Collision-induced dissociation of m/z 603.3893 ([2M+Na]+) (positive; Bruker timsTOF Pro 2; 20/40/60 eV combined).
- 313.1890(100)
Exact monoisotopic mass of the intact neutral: 290.1994. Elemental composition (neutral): C17H26N2O2.
